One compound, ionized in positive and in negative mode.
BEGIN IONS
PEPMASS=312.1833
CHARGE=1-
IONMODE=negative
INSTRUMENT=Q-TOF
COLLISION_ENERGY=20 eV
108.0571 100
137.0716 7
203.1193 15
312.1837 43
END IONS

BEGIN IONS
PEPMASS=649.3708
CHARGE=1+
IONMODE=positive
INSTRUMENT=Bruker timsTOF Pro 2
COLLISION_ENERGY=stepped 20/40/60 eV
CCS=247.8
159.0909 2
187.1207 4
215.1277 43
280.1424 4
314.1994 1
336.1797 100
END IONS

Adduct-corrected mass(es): 313.1906 from 312.1833 as [M-H]-, 313.1908 from 649.3708 as [2M+Na]+.
1. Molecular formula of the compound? C17H23N5O
2. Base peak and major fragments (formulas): from the [2M+Na]+ precursor, 336.1797 C17H23N5NaO+, 215.1277 C10H16N4Na+, 187.1207 C10H16N2Na+
3. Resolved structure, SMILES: Cc1cc(C)c(C(=O)N2CCCC2Cn2cc(C3CC3)nn2)[nH]1
